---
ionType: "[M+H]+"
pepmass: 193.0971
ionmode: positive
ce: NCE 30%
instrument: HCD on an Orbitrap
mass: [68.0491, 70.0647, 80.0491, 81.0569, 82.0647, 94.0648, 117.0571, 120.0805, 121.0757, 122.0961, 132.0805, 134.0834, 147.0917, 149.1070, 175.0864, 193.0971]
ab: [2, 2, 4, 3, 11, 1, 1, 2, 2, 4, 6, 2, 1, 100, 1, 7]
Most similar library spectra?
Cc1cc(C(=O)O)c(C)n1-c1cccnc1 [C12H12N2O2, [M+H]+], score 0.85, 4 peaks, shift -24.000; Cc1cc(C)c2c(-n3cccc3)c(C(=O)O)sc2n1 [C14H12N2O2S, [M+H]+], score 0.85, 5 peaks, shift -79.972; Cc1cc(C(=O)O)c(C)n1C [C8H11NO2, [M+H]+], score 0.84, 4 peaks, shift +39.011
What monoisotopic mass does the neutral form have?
192.0899
Molecular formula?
C10H12N2O2
Top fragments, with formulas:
149.1070 C9H13N2+; 132.0805 C9H10N+; 80.0491 C5H6N+
2D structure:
O=C(O)c1ccncc1N1CCCC1
